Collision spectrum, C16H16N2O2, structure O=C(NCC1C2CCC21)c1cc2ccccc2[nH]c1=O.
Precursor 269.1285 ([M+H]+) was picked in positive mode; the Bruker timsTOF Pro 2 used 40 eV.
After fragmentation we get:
major (over 30%):
172.0401 [C10H6NO2+]
moderate (5 to 30%):
128.0505 [C9H6N+] 116.0506 [C8H6N+] 81.0700 [C6H9+] 79.0548 [C6H7+]
minor (up to 5%):
171.0555 [C10H7N2O+] 158.0607 144.0449 [C9H6NO+]
CCS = 161.5
